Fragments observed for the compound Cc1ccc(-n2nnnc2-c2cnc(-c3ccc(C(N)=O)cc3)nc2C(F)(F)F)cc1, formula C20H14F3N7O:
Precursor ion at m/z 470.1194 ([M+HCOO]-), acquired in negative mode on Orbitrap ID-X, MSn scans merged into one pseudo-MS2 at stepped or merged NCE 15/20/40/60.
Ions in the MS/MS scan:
-----
41.0143|0.024
41.9983|0.094
42.0096|0.025
44.9976|1.000
68.9956|0.073
131.0614|0.177
328.1197|0.048
424.1132|0.064
426.1291|0.050
-----
